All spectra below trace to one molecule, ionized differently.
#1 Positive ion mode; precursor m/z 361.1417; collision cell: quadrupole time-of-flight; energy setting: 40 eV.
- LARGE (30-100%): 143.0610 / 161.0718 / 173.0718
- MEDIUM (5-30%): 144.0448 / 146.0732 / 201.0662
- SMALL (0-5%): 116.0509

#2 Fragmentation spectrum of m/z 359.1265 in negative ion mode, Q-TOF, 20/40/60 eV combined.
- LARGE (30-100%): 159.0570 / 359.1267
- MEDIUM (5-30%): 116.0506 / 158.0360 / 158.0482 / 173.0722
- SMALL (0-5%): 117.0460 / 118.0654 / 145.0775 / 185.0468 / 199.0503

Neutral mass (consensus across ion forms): 360.1344 from 361.1417 as [M+H]+; 360.1338 from 359.1265 as [M-H]-
Anyone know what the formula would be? C19H16N6O2
Interpreted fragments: from the [M+H]+ precursor, 201.0662 C11H9N2O2+; 173.0718 C10H9N2O+; 161.0718 C9H9N2O+; 144.0448 C9H6NO+; 143.0610 C9H7N2+
Assigned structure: Cc1cccc2c(=O)n(CC(=O)Nc3ccc(-n4cncn4)cc3)cnc12
